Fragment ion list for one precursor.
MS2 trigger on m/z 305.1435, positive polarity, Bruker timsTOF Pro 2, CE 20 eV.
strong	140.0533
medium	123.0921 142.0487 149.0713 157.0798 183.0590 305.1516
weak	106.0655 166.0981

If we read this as [M+H]+, the neutral should be 305.1435 - 1.0073 = 304.1362 Da.
The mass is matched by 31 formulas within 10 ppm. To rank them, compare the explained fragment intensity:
C12H21FN4O2S -2.3 ppm, 100%
C15H20N4OS +1.5 ppm, 97%
C13H25N2O2PS -4.0 ppm, 95%
Fragment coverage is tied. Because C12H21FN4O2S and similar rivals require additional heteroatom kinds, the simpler C15H20N4OS is chosen (+1.5 ppm; RDBE 8).
Explained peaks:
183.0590 C8H11N2OS+, loss of C7H10N2
166.0981 C8H12N3O+, loss of C7H9NS
157.0798 C7H13N2S+, loss of C8H8N2O
149.0713 C8H9N2O+, loss of C7H12N2S
140.0533 C7H10NS+, loss of C8H11N3O
123.0921 C7H11N2+, loss of C8H10N2OS
Compound: CCC(NC(=O)NCc1ccc(C)nc1)c1nc(C)cs1; Formula: C15H20N4OS
